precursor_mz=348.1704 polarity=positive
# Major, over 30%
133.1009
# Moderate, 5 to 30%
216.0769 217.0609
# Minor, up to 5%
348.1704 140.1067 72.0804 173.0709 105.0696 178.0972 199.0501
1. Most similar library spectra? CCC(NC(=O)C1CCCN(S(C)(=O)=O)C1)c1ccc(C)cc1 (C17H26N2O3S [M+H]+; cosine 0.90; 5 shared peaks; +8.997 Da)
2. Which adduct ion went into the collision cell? [M+H]+
3. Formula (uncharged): C21H21N3O2
4. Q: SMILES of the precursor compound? Cc1cc(C)cc(C(C)NC(=O)c2ccc(=O)n(-c3ccccc3)n2)c1
5. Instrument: Orbitrap ID-X
6. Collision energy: NCE 30
